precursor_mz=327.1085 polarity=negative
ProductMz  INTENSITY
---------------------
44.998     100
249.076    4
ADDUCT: [M+HCOO]-
FORMULA: C14H18O6
FRAGMENTS: 249.076 C13H13O5-, 44.998 CHO2-
CLASS: Carbohydrates and carbohydrate conjugates
SMILES: COC(=O)CC(O)C1OC(c2ccccc2)C(O)C1O
INSTRUMENT: Orbitrap ID-X
COLLISION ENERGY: NCE 20%
